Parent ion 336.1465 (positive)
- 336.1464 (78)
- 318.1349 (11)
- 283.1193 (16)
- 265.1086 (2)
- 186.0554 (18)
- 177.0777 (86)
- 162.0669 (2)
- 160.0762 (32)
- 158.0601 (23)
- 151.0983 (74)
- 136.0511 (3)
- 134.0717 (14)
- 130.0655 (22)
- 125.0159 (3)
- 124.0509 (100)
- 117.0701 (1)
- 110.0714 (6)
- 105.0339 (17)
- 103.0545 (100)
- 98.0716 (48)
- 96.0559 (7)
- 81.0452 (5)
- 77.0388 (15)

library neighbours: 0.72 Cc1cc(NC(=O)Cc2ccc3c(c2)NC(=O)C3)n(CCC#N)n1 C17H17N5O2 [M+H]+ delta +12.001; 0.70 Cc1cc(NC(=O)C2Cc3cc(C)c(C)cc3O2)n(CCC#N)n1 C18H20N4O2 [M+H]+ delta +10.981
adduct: [M+H]+
formula: C18H17N5O2
smiles: Cc1cc(NC(=O)Cc2coc(-c3ccccc3)n2)n(CCC#N)n1
instrument: Bruker timsTOF Pro 2
collision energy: 20/40/60 eV combined
ccs: 179.6
